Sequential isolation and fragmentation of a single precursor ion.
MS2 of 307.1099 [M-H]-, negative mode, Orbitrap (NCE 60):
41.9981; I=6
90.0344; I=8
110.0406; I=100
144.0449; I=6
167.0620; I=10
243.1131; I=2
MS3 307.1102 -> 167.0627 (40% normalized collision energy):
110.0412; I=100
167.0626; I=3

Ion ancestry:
C15H16FN2O4- -(C7H8O3)-> C8H8FN2O-
{"formula": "C15H17FN2O4", "name": "2-fluoro-5-[2-(2-oxoazepan-1-yl)acetamido]benzoic acid", "smiles": "O=C(CN1CCCCCC1=O)Nc1ccc(F)c(C(=O)O)c1"}
